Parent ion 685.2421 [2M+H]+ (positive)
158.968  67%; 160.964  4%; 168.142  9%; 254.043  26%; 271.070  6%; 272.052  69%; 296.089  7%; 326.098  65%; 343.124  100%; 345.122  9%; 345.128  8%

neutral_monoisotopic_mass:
342.1169
Formula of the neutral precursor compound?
C16H23ClN2O2S
Compound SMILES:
Cc1csc(C(=O)N2CCC(C3CC(N)CCO3)CC2)c1Cl
MS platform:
Bruker timsTOF Pro 2
Collision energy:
60 eV
CCS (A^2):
261.1
